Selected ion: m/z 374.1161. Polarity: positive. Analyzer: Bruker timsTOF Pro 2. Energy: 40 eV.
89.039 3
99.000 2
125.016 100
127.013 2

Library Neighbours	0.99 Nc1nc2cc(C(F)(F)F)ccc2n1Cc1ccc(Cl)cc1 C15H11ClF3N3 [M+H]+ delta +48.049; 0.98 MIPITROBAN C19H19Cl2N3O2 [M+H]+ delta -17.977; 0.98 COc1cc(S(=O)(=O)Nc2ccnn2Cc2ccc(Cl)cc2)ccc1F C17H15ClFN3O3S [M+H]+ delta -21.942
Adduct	[M+H]+
Formula	C20H20ClNO4
Fragments	125.016 C7H6Cl+; 89.039 C7H5+
Groups	carboxylic acid; amide; benzene ring; piperidine; aryl chloride
Smiles	O=C(O)C1CCN(C(=O)c2ccccc2OCc2ccc(Cl)cc2)CC1
